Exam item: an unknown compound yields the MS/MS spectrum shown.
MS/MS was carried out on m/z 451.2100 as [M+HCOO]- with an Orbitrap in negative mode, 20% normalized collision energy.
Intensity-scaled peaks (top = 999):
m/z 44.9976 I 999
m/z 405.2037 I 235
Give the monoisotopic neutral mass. 406.2117. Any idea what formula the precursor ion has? C23H27N6O4-. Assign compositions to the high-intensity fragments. 405.2037 C22H25N6O2-. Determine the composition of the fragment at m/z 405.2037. C22H25N6O2-. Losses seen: CH2O2 (formic acid from the adduct) to 405.2037. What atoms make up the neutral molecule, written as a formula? C22H26N6O2. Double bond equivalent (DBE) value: 13. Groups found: amide; benzene ring; pyrazole. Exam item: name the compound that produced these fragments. N-(3-isopropoxypropyl)-3-(9-phenylpyrazolo[1,5-a][1,2,4]triazolo[3,4-c]pyrazin-3-yl)propanamide. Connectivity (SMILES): CC(C)OCCCNC(=O)CCc1nnc2c3cc(-c4ccccc4)nn3ccn12.
